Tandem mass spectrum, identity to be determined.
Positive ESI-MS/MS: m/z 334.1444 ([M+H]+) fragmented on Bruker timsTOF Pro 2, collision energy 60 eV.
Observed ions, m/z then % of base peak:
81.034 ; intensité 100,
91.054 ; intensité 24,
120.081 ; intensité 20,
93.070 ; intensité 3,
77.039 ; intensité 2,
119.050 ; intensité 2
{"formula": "C21H19NO3", "groups": "amide; benzene ring; furan", "smiles": "c1cc(C)ccc1N(Cc1ccco1)C(=O)C1Cc2ccccc2O1", "name": "N-[(furan-2-yl)methyl]-N-(4-methylphenyl)-2,3-dihydro-1-benzofuran-2-carboxamide"}
